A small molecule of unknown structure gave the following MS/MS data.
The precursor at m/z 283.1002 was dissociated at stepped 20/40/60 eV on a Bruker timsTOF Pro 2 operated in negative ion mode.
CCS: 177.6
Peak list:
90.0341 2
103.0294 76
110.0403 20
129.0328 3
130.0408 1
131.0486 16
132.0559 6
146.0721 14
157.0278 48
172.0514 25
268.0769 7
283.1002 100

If [M-H]- is correct, the neutral compound is 283.1002 + 1.0073 = 284.1075 Da.
32 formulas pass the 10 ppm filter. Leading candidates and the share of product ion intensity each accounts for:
C15H13FN4O +0.5 ppm, 100%
C12H14F2N4O2 -3.5 ppm, 100%
C8H10F2N10 +5.9 ppm, 63%
C10H16N6O2S +6.8 ppm, 97%
Product-ion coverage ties C15H13FN4O with C12H14F2N4O2; formula assigned as C15H13FN4O (+0.5 ppm, RDBE 11).
Given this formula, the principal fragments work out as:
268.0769 C14H9FN4O-, loss of a methyl radical (CH3)
172.0514 C9H6N3O-, loss of C6H6FN
157.0278 C8H3N3O-, loss of C7H9FN
146.0721 C8H8N3-, loss of C7H4FNO
132.0559 C7H6N3-, loss of C8H6FNO
110.0403 C6H5FN-, loss of C9H7N3O
103.0294 C6H3N2-, loss of C9H9FN2O
For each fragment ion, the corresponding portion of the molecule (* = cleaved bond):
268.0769 *N(CC(=O)Nc1cccc(F)c1)c1ccc(C#N)nc1
172.0514 *C(=O)CN(C)c1ccc(C#N)nc1
157.0278 *C(=O)CN(*)c1ccc(C#N)nc1
146.0721 *CN(C)c1ccc(C#N)nc1
Output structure CN(CC(=O)Nc1cccc(F)c1)c1ccc(C#N)nc1, formula C15H13FN4O.
